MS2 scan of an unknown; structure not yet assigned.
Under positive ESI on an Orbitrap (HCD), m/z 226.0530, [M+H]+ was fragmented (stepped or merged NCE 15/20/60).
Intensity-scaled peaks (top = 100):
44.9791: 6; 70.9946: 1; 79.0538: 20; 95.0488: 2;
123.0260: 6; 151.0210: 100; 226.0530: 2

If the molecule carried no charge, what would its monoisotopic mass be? 225.0460
Composition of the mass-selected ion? C10H12NO3S+
Which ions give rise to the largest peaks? 151.0210 C8H7OS+; 123.0260 C7H7S+
Assign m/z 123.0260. C7H7S+
NEUTRAL_LOSSES: C2H5NO2 (glycine) to 151.0210
Identify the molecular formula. C10H11NO3S
RDBE: 6
Substructures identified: carboxylic acid; amide; thiophene
Give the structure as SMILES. O=C(O)CNC(=O)c1cc2c(s1)CCC2
